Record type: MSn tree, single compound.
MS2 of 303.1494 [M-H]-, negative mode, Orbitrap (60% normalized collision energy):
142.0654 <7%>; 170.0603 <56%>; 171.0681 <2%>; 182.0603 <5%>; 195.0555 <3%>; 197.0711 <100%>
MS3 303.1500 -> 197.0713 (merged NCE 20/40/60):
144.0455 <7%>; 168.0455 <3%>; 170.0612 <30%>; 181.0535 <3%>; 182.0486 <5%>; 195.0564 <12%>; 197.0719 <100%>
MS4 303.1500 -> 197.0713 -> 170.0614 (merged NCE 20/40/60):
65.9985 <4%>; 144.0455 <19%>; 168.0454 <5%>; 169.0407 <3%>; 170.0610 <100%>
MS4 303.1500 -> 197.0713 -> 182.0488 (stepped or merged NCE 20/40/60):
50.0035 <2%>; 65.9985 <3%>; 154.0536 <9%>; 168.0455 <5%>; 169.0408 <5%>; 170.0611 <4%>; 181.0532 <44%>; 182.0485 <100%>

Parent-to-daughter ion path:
C20H19N2O- -(C8H10)-> C12H9N2O- -(CHN)-> C11H8NO-
C20H19N2O- -(C8H10)-> C12H9N2O- -(CH3)-> C11H6N2O-
{"formula": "C20H20N2O", "smiles": "Cc1ccc(CN2CCc3[nH]c4ccccc4c(=O)c3C2)cc1"}
